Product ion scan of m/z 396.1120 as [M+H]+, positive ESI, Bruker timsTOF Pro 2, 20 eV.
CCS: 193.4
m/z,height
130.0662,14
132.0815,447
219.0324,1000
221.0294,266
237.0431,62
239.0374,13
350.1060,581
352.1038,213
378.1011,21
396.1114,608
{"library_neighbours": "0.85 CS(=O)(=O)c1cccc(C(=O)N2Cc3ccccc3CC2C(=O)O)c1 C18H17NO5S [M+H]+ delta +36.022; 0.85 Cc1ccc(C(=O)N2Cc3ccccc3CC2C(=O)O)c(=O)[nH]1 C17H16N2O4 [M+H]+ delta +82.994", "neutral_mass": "395.1037", "candidate_formulas": "C21H18ClN3O3 (+2.7 ppm), C17H19F5NO2P (-6.7 ppm), C26H18ClNO (-7.5 ppm); 166 CHNOPSFCl formulas within 10 ppm", "formula": "C21H18ClN3O3", "neutral_losses": "CH2O2 (formic acid (or H2O + CO)) to 350.1060", "smiles": "Cc1cc(C(=O)N2Cc3ccccc3CC2C(=O)O)nn1-c1ccccc1Cl"}
